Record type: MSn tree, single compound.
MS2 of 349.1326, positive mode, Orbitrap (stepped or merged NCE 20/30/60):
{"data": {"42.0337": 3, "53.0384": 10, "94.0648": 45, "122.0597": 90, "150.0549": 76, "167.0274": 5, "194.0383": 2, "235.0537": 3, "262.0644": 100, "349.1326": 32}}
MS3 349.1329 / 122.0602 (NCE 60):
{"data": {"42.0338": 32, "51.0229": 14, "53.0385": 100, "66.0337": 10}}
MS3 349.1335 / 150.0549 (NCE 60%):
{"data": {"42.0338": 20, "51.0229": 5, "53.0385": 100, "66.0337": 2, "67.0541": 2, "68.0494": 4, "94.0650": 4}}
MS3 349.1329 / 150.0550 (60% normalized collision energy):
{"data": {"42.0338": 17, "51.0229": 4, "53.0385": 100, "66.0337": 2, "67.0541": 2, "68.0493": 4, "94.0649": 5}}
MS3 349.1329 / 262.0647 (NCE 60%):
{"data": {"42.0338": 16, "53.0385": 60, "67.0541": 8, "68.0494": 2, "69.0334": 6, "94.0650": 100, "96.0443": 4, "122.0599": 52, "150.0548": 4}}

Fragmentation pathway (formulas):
C16H21N4O3S+, minus C9H13N3O2S gives C7H8NO+
C16H21N4O3S+, minus C8H13N3OS gives C8H8NO2+
C16H21N4O3S+, minus C8H13N3OS gives C8H8NO2+
C16H21N4O3S+, minus C4H9NO gives C12H12N3O2S+
ADDUCT: [M+H]+
FORMULA: C16H20N4O3S
SMILES: O=C(Nc1nc(CN2CCOCC2)cs1)c1oc(C2CC2)nc1C
